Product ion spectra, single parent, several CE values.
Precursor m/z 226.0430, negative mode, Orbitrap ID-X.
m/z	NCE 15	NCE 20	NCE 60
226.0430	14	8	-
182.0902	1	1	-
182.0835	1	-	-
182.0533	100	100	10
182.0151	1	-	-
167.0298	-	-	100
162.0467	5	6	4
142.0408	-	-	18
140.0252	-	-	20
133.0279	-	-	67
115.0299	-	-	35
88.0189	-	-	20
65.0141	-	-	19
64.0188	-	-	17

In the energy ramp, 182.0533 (C8H6F2N3-) starts as the base peak and 167.0298 (C7H3F2N3-) ends as it.
{"adduct": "[M-H]-", "fragments": "182.0533 C8H6F2N3-; 167.0298 C7H3F2N3-; 142.0408 C8H4N3-; 140.0252 C8H2N3-; 133.0279 C6H3N3O-; 115.0299 C7H3N2-", "formula": "C9H7F2N3O2", "smiles": "Cn1ncc2nc(C(F)F)c(C(=O)O)cc21"}
